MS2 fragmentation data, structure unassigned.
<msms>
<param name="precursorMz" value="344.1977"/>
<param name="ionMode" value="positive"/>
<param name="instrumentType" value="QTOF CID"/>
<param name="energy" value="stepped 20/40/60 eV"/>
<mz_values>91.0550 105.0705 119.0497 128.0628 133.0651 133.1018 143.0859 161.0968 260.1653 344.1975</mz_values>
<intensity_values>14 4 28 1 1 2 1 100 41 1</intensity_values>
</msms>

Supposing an [M+H]+ ion, M works out to 344.1977 - 1.0073 = 343.1904 Da.
39 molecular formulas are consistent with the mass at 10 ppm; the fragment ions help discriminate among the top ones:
C12H25N9OS +0.4 ppm, 100%
C19H25N3O3 +2.4 ppm, 100%
C17H27F2N3S +3.1 ppm, 100%
Rather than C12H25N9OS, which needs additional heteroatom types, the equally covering C19H25N3O3 is selected (+2.4 ppm, RDBE 9).
Can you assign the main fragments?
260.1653 C16H22NO2+, loss of C3H4N2O
161.0968 C11H13O+, loss of C8H13N3O2
119.0497 C8H7O+, loss of C11H19N3O2
105.0705 C8H9+, loss of C11H17N3O3
91.0550 C7H7+, loss of C12H19N3O3; benzyl/tropylium
Matched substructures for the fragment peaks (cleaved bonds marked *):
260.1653 *C1CC(OC)CN1Cc1cccc2c1OC(C)(C)C2
161.0968 *Cc1cccc2c1OC(C)(C)C2
What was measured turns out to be COC1CC(c2nnc(C)o2)N(Cc2cccc3c2OC(C)(C)C3)C1, i.e. C19H25N3O3.
